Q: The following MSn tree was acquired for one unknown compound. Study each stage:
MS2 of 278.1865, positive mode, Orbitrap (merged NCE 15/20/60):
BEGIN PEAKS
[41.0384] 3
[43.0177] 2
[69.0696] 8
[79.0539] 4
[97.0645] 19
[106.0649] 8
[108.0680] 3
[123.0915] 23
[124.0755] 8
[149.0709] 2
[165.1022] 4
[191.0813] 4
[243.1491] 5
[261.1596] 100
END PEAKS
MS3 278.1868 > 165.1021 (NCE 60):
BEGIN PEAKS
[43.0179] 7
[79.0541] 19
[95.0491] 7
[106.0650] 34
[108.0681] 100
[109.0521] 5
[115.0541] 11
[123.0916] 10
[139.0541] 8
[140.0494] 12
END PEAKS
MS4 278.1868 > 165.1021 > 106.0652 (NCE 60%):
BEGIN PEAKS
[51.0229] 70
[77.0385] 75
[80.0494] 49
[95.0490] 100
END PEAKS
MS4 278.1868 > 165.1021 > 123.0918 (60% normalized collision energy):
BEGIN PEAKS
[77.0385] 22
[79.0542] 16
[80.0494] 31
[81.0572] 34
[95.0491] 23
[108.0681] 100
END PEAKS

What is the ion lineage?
C15H24N3O2+ -(C6H11NO)-> C9H13N2O+ -(C2H5NO)-> C7H8N+
C15H24N3O2+ -(C6H11NO)-> C9H13N2O+ -(C2H2O)-> C7H11N2+
Q: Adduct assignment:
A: [M+NH4]+
Q: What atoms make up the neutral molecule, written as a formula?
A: C15H20N2O2
Q: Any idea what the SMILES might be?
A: O=C(Nc1cccc(NC(C)=O)c1C)C1CC1(C)C
